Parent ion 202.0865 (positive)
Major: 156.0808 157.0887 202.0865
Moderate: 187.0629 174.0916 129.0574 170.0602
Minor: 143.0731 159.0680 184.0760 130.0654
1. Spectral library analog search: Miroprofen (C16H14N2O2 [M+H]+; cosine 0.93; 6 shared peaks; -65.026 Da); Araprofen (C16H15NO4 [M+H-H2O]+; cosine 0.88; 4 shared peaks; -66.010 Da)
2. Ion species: [M+H]+
3. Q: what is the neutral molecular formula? C12H11NO2
4. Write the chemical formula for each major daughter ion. 187.0629 C11H9NO2+, 157.0887 C11H11N+, 156.0808 C11H10N+
5. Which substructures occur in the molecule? carboxylic acid, benzene ring, pyridine
6. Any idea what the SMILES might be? CC(C(=O)O)c1cnc2ccccc2c1
7. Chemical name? 2-(quinolin-3-yl)propanoic acid
8. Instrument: Orbitrap ID-X
9. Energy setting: NCE 45%
